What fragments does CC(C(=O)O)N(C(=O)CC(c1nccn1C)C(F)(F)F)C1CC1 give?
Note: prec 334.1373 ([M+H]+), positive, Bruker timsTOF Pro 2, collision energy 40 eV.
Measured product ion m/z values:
|m/z|Intensität|
|-----|-----|
|223.0695|3|
|205.0592|100|
|185.0527|3|
|177.0640|11|
|163.0484|27|
|157.0578|9|
|137.0516|3|
